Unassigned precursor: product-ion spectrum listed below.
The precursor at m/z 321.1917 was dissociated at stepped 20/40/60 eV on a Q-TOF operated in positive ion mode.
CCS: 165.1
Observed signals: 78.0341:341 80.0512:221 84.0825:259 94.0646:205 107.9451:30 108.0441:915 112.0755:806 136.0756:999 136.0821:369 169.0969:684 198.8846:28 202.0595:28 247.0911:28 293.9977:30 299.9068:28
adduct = [M+H]+
diagnostic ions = 84.0825 = tetrahydropyridinium (piperidine type)
formula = C16H24N4O3
rdbe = 7
groups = amide; urea; pyridine; piperidine
smiles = CCOc1ncccc1CNC(=O)N1CCC(C(=O)NC)CC1
name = N1-[(2-ethoxypyridin-3-yl)methyl]-N4-methylpiperidine-1,4-dicarboxamide
